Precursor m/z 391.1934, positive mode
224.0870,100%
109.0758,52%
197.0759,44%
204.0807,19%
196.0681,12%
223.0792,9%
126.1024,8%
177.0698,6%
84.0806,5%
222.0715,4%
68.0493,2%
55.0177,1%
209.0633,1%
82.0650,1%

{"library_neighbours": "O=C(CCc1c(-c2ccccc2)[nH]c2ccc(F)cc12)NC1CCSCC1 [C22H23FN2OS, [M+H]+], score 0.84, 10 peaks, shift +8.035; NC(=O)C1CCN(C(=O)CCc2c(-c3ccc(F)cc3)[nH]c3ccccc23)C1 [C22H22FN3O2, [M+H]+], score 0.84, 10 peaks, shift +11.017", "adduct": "[M+H]+", "formula": "C23H23FN4O", "rdbe": "14", "smiles": "c1nn(C)cc1CCNC(=O)CCc1c(-c2ccccc2)[nH]c2ccc(F)cc12", "instrument": "Orbitrap ID-X", "collision_energy": "NCE 60"}
